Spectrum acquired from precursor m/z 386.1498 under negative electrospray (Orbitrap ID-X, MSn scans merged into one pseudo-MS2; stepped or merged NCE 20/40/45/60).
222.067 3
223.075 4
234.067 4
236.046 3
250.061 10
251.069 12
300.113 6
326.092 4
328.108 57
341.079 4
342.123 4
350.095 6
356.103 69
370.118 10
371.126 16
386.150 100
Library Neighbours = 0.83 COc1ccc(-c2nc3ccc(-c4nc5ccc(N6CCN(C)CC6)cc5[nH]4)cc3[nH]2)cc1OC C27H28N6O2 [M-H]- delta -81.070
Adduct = [M-H]-
Formula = C23H21N3O3
Precursor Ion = C23H20N3O3-
Fragments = 371.126 C22H17N3O3-; 370.118 C22H16N3O3-; 356.103 C21H14N3O3-; 342.123 C21H16N3O2-; 328.108 C20H14N3O2-; 326.092 C20H12N3O2-
Neutral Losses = CH3 (a methyl radical) to 371.126
Name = APS-2-79
Smiles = COc1cc2ncnc(Nc3ccc(Oc4ccccc4)cc3C)c2cc1OC
